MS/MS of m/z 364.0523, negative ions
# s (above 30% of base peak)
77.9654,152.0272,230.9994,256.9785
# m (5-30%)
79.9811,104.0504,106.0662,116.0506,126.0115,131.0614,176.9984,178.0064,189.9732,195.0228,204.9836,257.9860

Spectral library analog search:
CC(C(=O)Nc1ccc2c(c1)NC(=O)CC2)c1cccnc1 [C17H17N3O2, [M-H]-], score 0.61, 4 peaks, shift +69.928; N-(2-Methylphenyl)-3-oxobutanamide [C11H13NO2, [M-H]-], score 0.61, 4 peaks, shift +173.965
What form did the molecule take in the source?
[M-H]-
Formulas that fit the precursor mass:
C12H15NO12 (+0.4 ppm), C16H16ClN3O3S (-1.4 ppm), C8H15Cl2F2N7O3 (+3.9 ppm); 65 CHNOPSFCl formulas within 5 ppm
What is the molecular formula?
C16H16ClN3O3S
For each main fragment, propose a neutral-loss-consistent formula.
256.9785 C9H6ClN2O3S-; 230.9994 C8H8ClN2O2S-; 178.0064 C9H5ClNO-; 152.0272 C8H7ClN-; 131.0614 C8H7N2-; 126.0115 C6H5ClN-; 116.0506 C8H6N-; 77.9654 NO2S-
Structure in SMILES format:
Cc1ccccc1N1C(=O)c2cc(S(N)(=O)=O)c(Cl)cc2NC1C
Common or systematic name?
BIDD:GT0410
MS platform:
Orbitrap ID-X
CE:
NCE 45
